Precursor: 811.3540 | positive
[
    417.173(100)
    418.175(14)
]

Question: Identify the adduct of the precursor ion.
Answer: [2M+Na]+
Question: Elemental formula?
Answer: C22H26N4OS
Question: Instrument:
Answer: Bruker timsTOF Pro 2
Question: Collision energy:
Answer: 40 eV
Question: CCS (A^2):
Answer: 275.8
